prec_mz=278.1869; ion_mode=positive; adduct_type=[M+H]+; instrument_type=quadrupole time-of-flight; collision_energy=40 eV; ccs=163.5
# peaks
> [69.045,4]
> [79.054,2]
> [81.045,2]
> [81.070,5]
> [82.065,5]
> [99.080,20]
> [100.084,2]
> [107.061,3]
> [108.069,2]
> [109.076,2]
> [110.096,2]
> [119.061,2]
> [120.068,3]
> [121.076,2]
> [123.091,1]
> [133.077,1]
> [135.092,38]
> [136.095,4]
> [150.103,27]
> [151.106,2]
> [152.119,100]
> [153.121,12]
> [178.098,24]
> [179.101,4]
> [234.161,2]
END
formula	C15H23N3O2
smiles	CC1OCCCC1C(=O)N1CCC(c2ncc[nH]2)CC1
name	4-(1H-imidazol-2-yl)-1-(2-methyloxane-3-carbonyl)piperidine
